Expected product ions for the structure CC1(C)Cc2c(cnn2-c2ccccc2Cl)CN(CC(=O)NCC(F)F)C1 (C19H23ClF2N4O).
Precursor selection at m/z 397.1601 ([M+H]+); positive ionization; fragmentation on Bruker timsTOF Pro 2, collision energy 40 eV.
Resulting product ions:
{"msms": [[94.0463,24,"C3H6F2N+"],[143.0732,44],[169.0768,31,"C8H10FN2O+"],[170.0847,999],[191.1000,28],[205.0535,500],[245.0843,48,"C14H14ClN2+"],[247.0955,75],[249.0976,23],[259.0995,23,"C15H16ClN2+"],[261.1121,45],[288.1255,51,"C16H19ClN3+"],[397.1556,51]]}
